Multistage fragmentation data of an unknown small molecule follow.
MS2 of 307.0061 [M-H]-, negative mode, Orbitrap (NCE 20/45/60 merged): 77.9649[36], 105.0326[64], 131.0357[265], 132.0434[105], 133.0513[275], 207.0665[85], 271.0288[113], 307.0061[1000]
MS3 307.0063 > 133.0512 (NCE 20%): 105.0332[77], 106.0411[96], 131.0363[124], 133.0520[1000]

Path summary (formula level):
C12H8ClN4O2S- -(C6H3ClO2S)-> C6H5N4-
- Neutral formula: C12H9ClN4O2S
- Propose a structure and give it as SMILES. O=S(=O)(Nc1cccn2ncnc12)c1ccccc1Cl
